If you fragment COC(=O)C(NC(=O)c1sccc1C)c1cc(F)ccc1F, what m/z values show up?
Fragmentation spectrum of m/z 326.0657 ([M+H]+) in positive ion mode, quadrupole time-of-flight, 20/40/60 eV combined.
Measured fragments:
97.011, 74 = C5H5S+
125.006, 1000 = C6H5OS+
127.003, 54
